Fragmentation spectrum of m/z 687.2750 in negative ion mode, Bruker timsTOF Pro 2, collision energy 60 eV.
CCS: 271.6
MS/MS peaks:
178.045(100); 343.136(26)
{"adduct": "[2M-H]-", "formula": "C16H20N6OS", "rdbe": "10", "smiles": "c1cc2c(NCc3nnc(C4CCOCC4)[nH]3)nc(CC)nc2s1", "name": "2-ethyl-N-{[5-(oxan-4-yl)-4H-1,2,4-triazol-3-yl]methyl}thieno[2,3-d]pyrimidin-4-amine"}
